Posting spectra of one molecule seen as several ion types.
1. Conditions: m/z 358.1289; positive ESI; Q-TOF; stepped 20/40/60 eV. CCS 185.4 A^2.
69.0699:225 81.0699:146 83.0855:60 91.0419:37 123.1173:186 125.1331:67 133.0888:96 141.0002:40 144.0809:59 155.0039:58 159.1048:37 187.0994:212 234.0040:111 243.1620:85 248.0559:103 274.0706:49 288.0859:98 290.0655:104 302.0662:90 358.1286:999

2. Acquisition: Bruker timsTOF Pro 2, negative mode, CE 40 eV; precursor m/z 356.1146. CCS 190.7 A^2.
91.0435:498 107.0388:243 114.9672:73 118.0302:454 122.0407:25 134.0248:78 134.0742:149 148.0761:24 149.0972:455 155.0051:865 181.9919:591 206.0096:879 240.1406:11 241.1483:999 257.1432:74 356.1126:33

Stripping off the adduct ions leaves 357.1216 from 358.1289 as [M+H]+, 357.1219 from 356.1146 as [M-H]-.
Question: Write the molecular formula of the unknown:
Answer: C17H21F2NO3S
Question: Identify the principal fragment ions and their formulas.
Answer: from the [M+H]+ precursor, 234.0040 C8H6F2NO3S+, 187.0994 C12H13NO+, 123.1173 C9H15+, 81.0699 C6H9+, 69.0699 C5H9+
Question: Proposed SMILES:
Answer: CC(C)=CC1C(C(=O)Nc2ccc(S(=O)(=O)C(F)F)cc2)C1(C)C
